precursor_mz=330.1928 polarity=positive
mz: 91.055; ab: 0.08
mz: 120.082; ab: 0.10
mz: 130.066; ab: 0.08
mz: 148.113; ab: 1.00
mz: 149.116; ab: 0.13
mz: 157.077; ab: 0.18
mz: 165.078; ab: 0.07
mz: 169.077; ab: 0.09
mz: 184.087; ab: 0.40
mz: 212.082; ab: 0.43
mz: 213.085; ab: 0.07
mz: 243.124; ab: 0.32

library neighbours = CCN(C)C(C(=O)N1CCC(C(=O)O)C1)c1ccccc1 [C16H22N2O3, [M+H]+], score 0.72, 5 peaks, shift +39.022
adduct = [M+H]+
formula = C17H23N5O2
diagnostic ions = 91.055 = benzyl/tropylium
smiles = CCN(C)C(C(=O)Nc1cnn(CC(=O)NC)c1)c1ccccc1
instrument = Bruker timsTOF Pro 2
collision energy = 40 eV
ccs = 174.3
